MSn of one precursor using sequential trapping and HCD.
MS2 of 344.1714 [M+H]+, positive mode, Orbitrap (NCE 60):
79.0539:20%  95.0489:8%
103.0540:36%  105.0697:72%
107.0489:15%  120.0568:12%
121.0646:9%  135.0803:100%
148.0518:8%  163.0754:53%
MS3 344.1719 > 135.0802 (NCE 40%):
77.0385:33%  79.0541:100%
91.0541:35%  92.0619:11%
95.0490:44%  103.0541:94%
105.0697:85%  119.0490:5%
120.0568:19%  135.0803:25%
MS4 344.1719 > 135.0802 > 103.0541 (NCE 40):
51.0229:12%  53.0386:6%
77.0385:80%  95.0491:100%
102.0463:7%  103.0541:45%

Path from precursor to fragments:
C17H22N5O3+ -(C8H11N5O2)-> C9H11O+ -(CH4O)-> C8H7+
Molecular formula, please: C17H21N5O3. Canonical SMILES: COc1ccc2c(c1)C(n1cc(CN3CCNC(=O)C3)nn1)CCO2.
